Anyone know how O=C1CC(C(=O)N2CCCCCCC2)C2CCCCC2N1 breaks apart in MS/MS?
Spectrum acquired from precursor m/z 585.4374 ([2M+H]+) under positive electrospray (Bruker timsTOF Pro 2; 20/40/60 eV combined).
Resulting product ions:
M/Z | Rel. Int. | label
---: | ---: | ---:
114.1279 | 16 | C7H16N+
152.1072 | 3 | C9H14NO+
180.1021 | 6 | C10H14NO2+
276.1961 | 2 | C17H26NO2+
293.2231 | 100 | C17H29N2O2+
585.4414 | 3 | 
CCS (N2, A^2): 246.7
